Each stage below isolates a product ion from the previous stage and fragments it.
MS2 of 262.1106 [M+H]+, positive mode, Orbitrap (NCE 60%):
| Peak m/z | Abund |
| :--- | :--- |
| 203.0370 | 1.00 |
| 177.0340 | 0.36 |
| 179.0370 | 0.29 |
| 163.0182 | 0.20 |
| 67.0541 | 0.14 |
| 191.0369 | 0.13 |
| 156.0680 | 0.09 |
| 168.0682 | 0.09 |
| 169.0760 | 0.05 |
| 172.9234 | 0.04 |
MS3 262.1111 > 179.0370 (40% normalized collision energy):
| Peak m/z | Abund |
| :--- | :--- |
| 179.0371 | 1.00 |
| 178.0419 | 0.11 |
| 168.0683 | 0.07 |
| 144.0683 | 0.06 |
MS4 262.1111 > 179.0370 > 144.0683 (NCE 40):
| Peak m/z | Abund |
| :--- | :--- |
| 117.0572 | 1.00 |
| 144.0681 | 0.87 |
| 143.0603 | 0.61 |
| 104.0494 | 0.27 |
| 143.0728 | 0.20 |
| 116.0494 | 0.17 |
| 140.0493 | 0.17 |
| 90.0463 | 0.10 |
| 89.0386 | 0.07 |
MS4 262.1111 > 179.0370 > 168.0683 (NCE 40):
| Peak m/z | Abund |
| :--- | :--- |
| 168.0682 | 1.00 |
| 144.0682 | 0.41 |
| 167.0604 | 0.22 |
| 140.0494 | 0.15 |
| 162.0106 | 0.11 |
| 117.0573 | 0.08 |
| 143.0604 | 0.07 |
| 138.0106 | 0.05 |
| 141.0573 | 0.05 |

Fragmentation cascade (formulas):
C14H17ClN3+ -(C5H9N)-> C9H8ClN2+ -(Cl)-> C9H8N2+
formula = C14H16ClN3
smiles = c12cc(Cl)ccc1c(NCC(N)C1CC1)ccn2
